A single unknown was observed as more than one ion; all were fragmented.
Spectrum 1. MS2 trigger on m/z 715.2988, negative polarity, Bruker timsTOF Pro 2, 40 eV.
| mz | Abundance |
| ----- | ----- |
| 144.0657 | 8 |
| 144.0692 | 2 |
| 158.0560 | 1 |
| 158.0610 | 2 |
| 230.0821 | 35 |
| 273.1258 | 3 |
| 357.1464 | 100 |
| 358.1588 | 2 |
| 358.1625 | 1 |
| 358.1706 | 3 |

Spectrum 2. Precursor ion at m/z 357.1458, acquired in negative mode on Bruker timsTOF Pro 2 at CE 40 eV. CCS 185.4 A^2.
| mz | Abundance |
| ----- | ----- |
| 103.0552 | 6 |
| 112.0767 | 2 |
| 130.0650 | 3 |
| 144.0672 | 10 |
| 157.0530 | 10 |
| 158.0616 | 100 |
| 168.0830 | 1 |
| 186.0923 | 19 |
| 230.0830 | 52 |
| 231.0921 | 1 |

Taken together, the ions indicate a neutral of 358.1530 from 715.2988 as [2M-H]-; 358.1531 from 357.1458 as [M-H]-.
Formula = C19H22N2O5
Fragments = from the [M-H]- precursor, 186.0923 C12H12NO-; 158.0616 C10H8NO-; 157.0530 C10H7NO-; 144.0672 C6H10NO3-; 130.0650 C9H8N-
Smiles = O=C(O)CC1CN(C(=O)CCCc2ncc(-c3ccccc3)o2)CCO1
